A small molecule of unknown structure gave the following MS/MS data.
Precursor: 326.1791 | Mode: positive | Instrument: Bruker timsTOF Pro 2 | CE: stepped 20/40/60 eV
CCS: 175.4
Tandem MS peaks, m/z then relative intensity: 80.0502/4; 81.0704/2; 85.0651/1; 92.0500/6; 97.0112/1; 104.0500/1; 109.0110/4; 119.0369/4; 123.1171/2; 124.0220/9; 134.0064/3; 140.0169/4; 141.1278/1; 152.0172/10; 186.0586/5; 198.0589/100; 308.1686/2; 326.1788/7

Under [M+H]+, neutral M equals 326.1791 - 1.0073 = 325.1718 Da.
Candidates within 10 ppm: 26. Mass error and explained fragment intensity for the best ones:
C15H21F2N5O +1.3 ppm, 75%
C17H27NO3S +2.0 ppm, 98%
C12H28ClN5OS +4.7 ppm, 67%
C18H20FN5 +4.8 ppm, 69%
C15H24FN5S -5.6 ppm, 18%
Peak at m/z 124.0220: consistent with C6H6NS+ from C17H27NO3S, impossible for C15H21F2N5O.
Most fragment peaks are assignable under C17H27NO3S, so it is kept (+2.0 ppm, RDBE 5).
Explaining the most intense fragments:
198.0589 C9H12NO2S+, loss of C8H16O
186.0586 C8H12NO2S+, loss of C9H16O
152.0172 C7H6NOS+, loss of C10H22O2
124.0220 C6H6NS+, loss of C11H22O3
109.0110 C6H5S+, loss of C11H23NO3
92.0500 C6H6N+, loss of C11H22O3S
80.0502 C5H6N+, loss of C12H22O3S
Possible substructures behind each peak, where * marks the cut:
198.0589 *CNc1ccccc1S(=O)(=O)CC
186.0586 *Nc1ccccc1S(=O)(=O)CC
92.0500 *Nc1ccccc1*
Note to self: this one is C(Nc1ccccc1S(=O)(=O)CC)C1CCOC1C(C)(C)C, C17H27NO3S.
